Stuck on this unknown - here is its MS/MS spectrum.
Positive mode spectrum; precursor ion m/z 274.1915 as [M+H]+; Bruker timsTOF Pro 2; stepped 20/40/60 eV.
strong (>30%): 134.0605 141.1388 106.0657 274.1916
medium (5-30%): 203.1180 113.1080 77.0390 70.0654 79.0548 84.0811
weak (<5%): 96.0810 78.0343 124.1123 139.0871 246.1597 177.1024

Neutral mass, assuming [M+H]+: 274.1915 - 1.0073 = 273.1842 Da.
Formula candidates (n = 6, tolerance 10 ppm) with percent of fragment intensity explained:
C16H23N3O +0.4 ppm, 100%
C13H24FN3O2 -3.8 ppm, 42%
C11H23F4N3 +5.2 ppm, 6%
C14H28NO2P -5.6 ppm, 8%
C9H20FN9 +6.1 ppm, 66%
Fragment-based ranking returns C16H23N3O; error = +0.4 ppm, RDBE = 7.
So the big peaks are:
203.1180 C12H15N2O+, loss of pyrrolidine (C4H9N)
141.1388 C8H17N2+, loss of C8H7NO
134.0605 C8H8NO+, loss of C8H16N2
113.1080 C6H13N2+, loss of C10H11NO
106.0657 C7H8N+, loss of C9H16N2O
77.0390 C6H5+, loss of C10H19N3O
70.0654 C4H8N+, loss of C12H16N2O; pyrrolinium (proline/pyrrolidine immonium)
The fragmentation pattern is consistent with Cc1ccncc1CC(=O)N1CCC(N2CCCC2)C1, formula C16H23N3O.
